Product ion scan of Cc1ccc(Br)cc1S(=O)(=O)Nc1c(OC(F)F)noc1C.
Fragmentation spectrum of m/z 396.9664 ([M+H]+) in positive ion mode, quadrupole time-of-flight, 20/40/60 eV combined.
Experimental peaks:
over 30%: 90.047, 168.965 | 5 to 30%: 89.039, 196.972, 232.927
Ion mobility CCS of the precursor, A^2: 171.1
